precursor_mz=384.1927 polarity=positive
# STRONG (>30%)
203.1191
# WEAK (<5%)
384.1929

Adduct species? [M+H]+
Possible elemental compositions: C21H25N3O4 (+2.4 ppm), C18H29ClF3NO2 (+4.0 ppm), C17H31ClFNO5 (-5.4 ppm), C18H35ClFNS2 (-7.6 ppm), C18H26F5NO2 (-7.7 ppm); 69 CHNOPSFCl formulas within 10 ppm
Molecular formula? C21H25N3O4
What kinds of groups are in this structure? amide, lactam, methoxy, aniline nitrogen, benzene ring
Structure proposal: COc1ccc(OC)c(NC(=O)C(C)Nc2cccc(N3CCCC3=O)c2)c1
MS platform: Bruker timsTOF Pro 2
Collision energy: 20 eV
CCS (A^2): 194.0
